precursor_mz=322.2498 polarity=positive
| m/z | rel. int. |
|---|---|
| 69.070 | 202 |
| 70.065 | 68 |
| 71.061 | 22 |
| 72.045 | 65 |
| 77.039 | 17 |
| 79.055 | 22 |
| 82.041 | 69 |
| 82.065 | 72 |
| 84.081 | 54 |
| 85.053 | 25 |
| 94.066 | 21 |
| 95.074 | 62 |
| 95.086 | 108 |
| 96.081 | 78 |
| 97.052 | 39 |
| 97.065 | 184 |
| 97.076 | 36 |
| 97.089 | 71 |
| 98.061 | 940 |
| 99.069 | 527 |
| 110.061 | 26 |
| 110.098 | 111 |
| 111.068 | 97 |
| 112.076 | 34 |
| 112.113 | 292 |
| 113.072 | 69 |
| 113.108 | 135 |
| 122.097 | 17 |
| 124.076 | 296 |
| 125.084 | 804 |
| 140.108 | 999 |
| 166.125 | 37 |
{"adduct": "[M+H]+", "formula": "C18H31N3O2", "fragments": "140.108 C8H14NO+, 125.084 C7H11NO+, 98.061 C5H8NO+", "smiles": "CC(C(=O)NCCN1CCN(C(=O)C(C)C2CC2)CC1)C1CC1", "instrument": "Bruker timsTOF Pro 2", "collision_energy": "60 eV", "ccs": "188.3"}
